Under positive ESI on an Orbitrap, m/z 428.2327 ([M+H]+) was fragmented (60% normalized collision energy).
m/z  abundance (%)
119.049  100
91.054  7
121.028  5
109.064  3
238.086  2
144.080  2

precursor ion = C27H30N3O2+
formula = C27H29N3O2
smiles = Cc1ccccc1C(=O)Nc1ccc(C(=O)N2CCCC(N(C)C)c3ccccc32)cc1
name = Mozavaptan
